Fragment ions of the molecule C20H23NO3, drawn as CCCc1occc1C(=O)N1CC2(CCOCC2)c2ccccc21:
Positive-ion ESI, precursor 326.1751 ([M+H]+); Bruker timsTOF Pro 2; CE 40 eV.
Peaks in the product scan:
30-100%: m/z 137.061 [C8H9O2+]
5-30%: m/z 91.055 [C7H7+], 109.029 [C6H5O2+], 109.066 [C7H9O+]
0-5%: m/z 79.055 [C6H7+], 81.071 [C6H9+], 119.050 [C8H7O+]
